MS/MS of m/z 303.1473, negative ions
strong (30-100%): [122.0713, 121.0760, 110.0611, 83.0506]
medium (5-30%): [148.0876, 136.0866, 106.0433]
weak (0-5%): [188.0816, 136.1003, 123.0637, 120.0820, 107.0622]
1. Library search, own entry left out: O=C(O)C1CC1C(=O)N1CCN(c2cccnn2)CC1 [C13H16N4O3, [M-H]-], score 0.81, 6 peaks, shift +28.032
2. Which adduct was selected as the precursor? [M-H]-
3. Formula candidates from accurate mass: C15H20N4O3 (+3.4 ppm), C15H28O2S2 (+4.9 ppm), C11H24F3N2O2P (+6.0 ppm), C10H21ClN8O (+6.2 ppm), C12H21F5N2O (-9.3 ppm); 22 CHNOPSFCl formulas within 10 ppm
4. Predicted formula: C15H20N4O3
5. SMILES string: Cc1cc(N2CCN(C(=O)C3CC3C(=O)O)CC2)nc(C)n1
6. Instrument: Bruker timsTOF Pro 2
7. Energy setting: 60 eV
8. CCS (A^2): 182.9
